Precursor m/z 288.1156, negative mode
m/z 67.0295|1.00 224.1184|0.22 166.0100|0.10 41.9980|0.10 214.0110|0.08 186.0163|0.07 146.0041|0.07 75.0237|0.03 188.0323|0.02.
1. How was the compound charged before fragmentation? [M-H]-
2. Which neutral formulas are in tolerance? C7H18ClF2N7O (-0.2 ppm), C15H16FN3O2 (+0.8 ppm), C12H20ClF4N (+2.9 ppm), C13H21FNO3P (-5.0 ppm); 13 CHNOPSFCl formulas within 5 ppm
3. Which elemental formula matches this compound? C15H16FN3O2
4. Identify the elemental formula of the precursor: C15H15FN3O2-
5. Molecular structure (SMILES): c1(C(=O)O)cc(F)cc(N2CCC(n3cccn3)CC2)c1
6. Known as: 3-(4-(1H-PYRAZOL-1-YL)PIPERIDIN-1-YL)-5-FLUOROBENZOIC ACID
7. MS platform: Orbitrap ID-X
8. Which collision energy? NCE 60
